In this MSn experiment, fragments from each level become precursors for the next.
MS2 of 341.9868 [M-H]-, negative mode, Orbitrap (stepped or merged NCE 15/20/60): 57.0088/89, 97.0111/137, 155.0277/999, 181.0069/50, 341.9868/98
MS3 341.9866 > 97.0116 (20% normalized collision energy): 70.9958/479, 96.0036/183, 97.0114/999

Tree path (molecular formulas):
C13H10Cl2N3O2S- -(C8H5Cl2N3O2)-> C5H5S-
formula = C13H11Cl2N3O2S
smiles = Cc1ccsc1C(=O)NNC(=O)Nc1ccc(Cl)c(Cl)c1
name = N-(3,4-dichlorophenyl)-2-[(3-methylthien-2-yl)carbonyl]hydrazinecarboxamide
